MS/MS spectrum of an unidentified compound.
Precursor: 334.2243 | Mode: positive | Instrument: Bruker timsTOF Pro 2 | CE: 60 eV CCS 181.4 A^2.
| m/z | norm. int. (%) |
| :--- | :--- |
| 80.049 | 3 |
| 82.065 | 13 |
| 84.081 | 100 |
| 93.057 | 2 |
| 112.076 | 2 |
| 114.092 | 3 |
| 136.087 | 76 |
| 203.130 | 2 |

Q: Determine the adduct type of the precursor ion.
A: [M+H]+
Q: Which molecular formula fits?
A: C17H27N5O2
Q: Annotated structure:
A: COC1CC(C(=O)N2CCCC2)N(Cc2nnc3n2CCCC3)C1
